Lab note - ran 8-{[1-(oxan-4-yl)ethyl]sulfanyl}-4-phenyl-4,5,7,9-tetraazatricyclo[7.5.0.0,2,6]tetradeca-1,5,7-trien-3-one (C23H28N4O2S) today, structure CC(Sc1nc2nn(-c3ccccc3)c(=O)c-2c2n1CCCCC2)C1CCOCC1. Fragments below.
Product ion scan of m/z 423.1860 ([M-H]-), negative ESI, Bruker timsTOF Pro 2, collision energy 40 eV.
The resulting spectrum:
strong (above 30% of base peak): 311.097 [C16H15N4OS-] | medium (5-30%): 241.020 [C11H5N4OS-]	279.126 [C16H15N4O-]	310.090	312.111 | weak (below 5%): 117.043	131.049	164.042	312.094	403.158
CCS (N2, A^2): 213.1
